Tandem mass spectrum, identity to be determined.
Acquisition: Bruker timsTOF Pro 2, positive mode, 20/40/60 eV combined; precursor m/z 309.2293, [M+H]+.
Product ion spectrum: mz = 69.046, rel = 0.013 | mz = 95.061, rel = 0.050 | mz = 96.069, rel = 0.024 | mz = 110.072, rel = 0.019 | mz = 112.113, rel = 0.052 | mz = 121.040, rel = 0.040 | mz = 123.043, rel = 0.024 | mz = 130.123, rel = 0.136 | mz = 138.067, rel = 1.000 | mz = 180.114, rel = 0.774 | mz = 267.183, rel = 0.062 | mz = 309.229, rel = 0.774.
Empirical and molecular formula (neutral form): C16H28N4O2. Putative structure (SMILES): Cc1nn(C(C)C)c(C)c1NC(=O)N1CCC(C(C)O)CC1.
